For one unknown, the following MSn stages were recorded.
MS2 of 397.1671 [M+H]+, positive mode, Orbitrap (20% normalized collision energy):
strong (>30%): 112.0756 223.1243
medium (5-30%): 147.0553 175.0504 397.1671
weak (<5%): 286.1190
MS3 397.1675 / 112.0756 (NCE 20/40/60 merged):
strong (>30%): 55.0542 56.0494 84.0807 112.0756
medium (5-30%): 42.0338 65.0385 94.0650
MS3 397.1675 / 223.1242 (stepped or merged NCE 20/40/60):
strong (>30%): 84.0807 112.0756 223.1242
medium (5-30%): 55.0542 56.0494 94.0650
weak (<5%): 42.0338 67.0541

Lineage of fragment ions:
C21H22FN4O3+, minus C15H12FN3O2 gives C6H10NO+
C21H22FN4O3+, minus C9H6N2O2 gives C12H16FN2O+
Deduce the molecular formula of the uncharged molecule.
C21H21FN4O3
Connectivity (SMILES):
O=C(Nc1cccc(F)c1)C1CCN(C(=O)Cn2c(=O)[nH]c3ccccc32)CC1
